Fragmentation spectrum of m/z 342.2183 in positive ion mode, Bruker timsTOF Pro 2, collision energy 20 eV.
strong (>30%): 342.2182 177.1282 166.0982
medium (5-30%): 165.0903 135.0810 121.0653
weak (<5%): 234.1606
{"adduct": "[M+H]+", "candidate_formulas": "C20H27N3O2 (+2.0 ppm), C10H25F2N9O2 (+3.2 ppm), C16H33ClFNO3 (-6.7 ppm), C13H32FN5S2 (+7.9 ppm), C25H27N (-9.7 ppm); 30 CHNOPSFCl formulas within 10 ppm", "formula": "C20H27N3O2", "smiles": "COc1ccccc1C(NC(=O)N(C)Cc1ccncc1)C(C)(C)C"}
